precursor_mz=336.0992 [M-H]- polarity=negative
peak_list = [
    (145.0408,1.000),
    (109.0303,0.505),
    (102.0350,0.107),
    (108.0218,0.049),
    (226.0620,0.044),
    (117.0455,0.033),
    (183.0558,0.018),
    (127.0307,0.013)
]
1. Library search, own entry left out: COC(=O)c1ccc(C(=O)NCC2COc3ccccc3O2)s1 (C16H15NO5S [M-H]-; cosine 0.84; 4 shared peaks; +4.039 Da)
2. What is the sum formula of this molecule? C18H15N3O4
3. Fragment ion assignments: 226.0620 C12H8N3O2-, 145.0408 C8H5N2O-, 117.0455 C7H5N2-, 109.0303 C6H5O2-, 102.0350 C7H4N-
4. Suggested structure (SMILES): c1(=O)[nH]nc(C(=O)NCC2COc3ccccc3O2)c2ccccc12
5. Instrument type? Bruker timsTOF Pro 2
6. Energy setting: 40 eV
7. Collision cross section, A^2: 184.9
